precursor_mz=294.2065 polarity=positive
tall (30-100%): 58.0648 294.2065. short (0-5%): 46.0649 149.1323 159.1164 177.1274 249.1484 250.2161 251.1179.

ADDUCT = [M+H]+
CANDIDATE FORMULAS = C17H27NO3 (+0.4 ppm), C15H29F2NS (+1.2 ppm), C11H28N5O2P (+4.0 ppm); 6 CHNOPSFCl formulas within 5 ppm
FORMULA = C17H27NO3
NAME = DMAPT
SMILES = CC1=CCCC2(C)OC2C2OC(=O)C(CN(C)C)C2CC1
INSTRUMENT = Orbitrap ID-X
COLLISION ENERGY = NCE 20%
